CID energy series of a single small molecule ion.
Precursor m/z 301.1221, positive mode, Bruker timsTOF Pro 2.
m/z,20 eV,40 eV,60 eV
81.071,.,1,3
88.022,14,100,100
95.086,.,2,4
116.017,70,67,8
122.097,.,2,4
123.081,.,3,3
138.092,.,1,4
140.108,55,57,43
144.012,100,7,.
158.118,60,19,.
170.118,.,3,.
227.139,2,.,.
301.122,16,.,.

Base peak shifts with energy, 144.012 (C5H6NO2S+) first, then 88.022 (C3H6NS+) at the top of the ramp.
adduct	[M+H]+
fragments	158.118 C8H16NO2+; 144.012 C5H6NO2S+; 140.108 C8H14NO+; 116.017 C4H6NOS+; 88.022 C3H6NS+
formula	C13H20N2O4S
smiles	O=C(O)CCC1CCCCN1C(=O)CN1CSCC1=O
